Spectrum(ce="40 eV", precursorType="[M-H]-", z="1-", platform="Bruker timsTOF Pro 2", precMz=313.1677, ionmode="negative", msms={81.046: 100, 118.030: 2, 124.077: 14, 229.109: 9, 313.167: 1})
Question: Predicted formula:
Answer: C17H22N4O2
Question: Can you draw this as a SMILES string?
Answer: Cc1cc(C(=O)Nc2cccc(CN)c2)n(C2CCOCC2)n1
Question: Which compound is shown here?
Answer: N-[3-(aminomethyl)phenyl]-3-methyl-1-(oxan-4-yl)-1H-pyrazole-5-carboxamide
